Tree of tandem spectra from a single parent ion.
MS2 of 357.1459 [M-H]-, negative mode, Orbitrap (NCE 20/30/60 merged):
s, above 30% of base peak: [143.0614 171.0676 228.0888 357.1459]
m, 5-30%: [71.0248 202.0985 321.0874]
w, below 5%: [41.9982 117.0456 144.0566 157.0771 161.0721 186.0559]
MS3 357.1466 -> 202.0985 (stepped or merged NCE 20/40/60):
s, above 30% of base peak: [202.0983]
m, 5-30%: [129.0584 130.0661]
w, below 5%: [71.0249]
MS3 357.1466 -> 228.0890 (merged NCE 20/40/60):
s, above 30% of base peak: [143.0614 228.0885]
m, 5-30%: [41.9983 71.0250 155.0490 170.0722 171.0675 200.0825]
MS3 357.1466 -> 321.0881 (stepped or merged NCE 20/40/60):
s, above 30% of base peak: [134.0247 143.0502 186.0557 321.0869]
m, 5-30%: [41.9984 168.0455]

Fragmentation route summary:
C20H17N6O- -(C9H5N3)-> C11H12N3O-
C20H17N6O- -(C9H7N)-> C11H10N5O-
C20H17N6O- -(CH8O)-> C19H9N6-
Elemental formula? C20H18N6O
Identified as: Rhosin
Resolved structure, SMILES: NC(Cc1c[nH]c2ccccc12)C(=O)NN=Cc1ccc2nccnc2c1
